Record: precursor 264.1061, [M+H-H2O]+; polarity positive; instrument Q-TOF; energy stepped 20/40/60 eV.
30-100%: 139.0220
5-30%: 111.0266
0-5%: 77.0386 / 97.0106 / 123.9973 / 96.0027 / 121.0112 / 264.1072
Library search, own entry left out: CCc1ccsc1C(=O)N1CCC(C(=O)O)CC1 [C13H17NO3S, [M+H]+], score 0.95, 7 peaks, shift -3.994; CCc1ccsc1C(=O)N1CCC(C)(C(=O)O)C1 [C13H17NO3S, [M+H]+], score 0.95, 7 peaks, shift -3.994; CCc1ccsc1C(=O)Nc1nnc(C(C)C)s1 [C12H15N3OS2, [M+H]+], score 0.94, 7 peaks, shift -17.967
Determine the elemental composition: C14H19NO3S
Precursor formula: C14H18NO2S+
Which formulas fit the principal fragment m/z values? 139.0220 C7H7OS+, 123.9973 C6H4OS+, 111.0266 C6H7S+, 97.0106 C5H5S+, 77.0386 C6H5+
RDBE: 6
Enter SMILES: CCc1ccsc1C(=O)N(CC(C)C(=O)O)C1CC1
Common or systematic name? 3-[N-cyclopropyl-1-(3-ethylthiophen-2-yl)formamido]-2-methylpropanoic acid
